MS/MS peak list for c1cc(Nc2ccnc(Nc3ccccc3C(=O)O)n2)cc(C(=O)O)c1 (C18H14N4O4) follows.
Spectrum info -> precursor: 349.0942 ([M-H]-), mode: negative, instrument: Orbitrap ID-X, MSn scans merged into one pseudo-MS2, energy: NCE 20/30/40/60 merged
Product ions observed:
41.0142	8
117.0453	100
261.1133	69	C16H13N4-
305.1022	7	C17H13N4O2-
